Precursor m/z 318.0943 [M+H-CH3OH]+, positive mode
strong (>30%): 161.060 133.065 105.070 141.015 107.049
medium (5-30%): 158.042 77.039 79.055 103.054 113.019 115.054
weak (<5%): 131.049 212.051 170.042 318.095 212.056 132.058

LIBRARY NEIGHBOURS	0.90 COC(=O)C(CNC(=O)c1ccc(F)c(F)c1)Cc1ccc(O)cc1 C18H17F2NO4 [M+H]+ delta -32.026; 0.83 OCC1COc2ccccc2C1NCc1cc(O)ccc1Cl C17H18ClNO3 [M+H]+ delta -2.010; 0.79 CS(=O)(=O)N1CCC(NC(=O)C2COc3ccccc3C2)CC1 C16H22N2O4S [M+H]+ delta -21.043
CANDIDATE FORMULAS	C18H17F2NO4 (+1.9 ppm), C15H22Cl2FN3O (+2.4 ppm), C10H24FN3O5S2 (-2.6 ppm), C18H18ClF2N3 (-7.1 ppm); 83 CHNOPSFCl formulas within 10 ppm
FORMULA	C18H17F2NO4
PRECURSOR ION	C17H14F2NO3+
FRAGMENTS	161.060 C10H9O2+, 158.042 C7H6F2NO+, 141.015 C7H3F2O+, 133.065 C9H9O+, 107.049 C7H7O+, 105.070 C8H9+, 79.055 C6H7+, 77.039 C6H5+
SMILES	C(CNC(=O)c1c(F)cccc1F)(Cc1ccc(O)cc1)C(=O)OC
INSTRUMENT	Bruker timsTOF Pro 2
COLLISION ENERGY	stepped 20/40/60 eV
CCS	161.8
